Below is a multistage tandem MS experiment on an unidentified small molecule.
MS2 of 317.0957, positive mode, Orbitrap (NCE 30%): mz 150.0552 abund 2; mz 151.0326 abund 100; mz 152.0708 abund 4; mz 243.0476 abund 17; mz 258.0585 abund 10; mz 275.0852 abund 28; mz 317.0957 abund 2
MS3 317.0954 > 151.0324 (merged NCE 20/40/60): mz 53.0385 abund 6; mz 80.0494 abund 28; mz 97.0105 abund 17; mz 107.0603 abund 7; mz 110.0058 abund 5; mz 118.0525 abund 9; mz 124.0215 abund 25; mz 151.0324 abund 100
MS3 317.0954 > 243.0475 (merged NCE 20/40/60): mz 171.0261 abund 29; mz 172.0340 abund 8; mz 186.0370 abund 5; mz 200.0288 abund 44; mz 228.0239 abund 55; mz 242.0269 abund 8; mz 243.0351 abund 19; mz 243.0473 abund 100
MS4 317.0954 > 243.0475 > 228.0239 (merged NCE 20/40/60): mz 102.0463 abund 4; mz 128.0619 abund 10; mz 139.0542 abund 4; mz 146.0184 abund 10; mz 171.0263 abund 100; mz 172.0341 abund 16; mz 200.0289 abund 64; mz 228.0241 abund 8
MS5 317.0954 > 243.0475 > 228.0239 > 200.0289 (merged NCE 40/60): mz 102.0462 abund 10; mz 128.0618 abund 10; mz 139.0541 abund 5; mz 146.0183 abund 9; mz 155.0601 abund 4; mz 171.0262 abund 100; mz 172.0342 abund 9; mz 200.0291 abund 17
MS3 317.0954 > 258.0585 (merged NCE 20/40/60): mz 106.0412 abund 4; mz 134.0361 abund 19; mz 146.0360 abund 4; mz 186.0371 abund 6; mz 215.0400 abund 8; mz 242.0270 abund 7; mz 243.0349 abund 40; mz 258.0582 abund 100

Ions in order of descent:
C16H17N2O3S+ -(C9H10O3)-> C7H7N2S+
C16H17N2O3S+ -(C2H6N2O)-> C14H11O2S+ -(CH3)-> C13H8O2S+ -(CO)-> C12H8OS+
C16H17N2O3S+ -(C2H5NO)-> C14H12NO2S+
Adduct:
[M+H]+
Molecular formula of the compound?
C16H16N2O3S
Propose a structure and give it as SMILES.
COc1ccc(C2CC(c3ccsc3)=NN2C(C)=O)cc1O
